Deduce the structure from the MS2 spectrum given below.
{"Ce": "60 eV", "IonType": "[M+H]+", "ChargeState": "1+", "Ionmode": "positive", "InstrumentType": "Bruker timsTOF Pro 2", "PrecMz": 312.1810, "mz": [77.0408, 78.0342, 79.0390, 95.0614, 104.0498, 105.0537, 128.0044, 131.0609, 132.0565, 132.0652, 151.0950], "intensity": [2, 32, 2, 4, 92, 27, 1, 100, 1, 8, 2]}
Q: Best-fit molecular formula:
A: C17H21N5O
Q: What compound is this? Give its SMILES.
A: CCn1ccnc1C1OCCC1NCc1cnn2ccccc12
